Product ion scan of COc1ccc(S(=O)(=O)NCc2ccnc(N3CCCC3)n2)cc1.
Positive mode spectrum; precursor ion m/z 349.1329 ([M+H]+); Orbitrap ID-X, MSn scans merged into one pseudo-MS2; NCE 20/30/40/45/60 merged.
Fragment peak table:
above 30% of base peak: 178.1212 [C9H14N4+],349.1329 [C16H21N4O3S+]. 5-30%: 81.0446 [C4H5N2+],82.0524,95.0481,123.0438,135.0551,135.0664 [C6H7N4+],150.0899 [C7H10N4+],161.0946 [C9H11N3+],171.0109 [C7H7O3S+],177.1134 [C9H13N4+]. below 5%: 54.0338 [C3H4N+],92.0255 [C6H4O+],108.0555 [C5H6N3+],109.0633 [C5H7N3+],122.0586 [C5H6N4+],125.0594,136.0742 [C6H8N4+],149.0820 [C7H9N4+].
